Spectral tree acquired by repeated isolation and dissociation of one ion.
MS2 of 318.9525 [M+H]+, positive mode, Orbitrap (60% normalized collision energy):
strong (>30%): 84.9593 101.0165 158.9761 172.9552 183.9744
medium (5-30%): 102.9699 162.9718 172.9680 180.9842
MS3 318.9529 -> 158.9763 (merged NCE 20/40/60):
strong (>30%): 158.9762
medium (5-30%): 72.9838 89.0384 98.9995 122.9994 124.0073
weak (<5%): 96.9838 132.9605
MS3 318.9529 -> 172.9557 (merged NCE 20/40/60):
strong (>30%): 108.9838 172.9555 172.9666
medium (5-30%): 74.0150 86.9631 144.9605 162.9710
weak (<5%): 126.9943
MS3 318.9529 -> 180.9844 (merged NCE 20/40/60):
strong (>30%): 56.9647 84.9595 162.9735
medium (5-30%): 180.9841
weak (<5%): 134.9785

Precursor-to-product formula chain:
C11H9Cl2N2OS2+ -(C4H4N2OS2)-> C7H5Cl2+
C11H9Cl2N2OS2+ -(C4H6N2S2)-> C7H3Cl2O+
Empirical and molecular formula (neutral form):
C11H8Cl2N2OS2
Suggested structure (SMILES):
Cc1nnc(SCC(=O)c2ccc(Cl)c(Cl)c2)s1
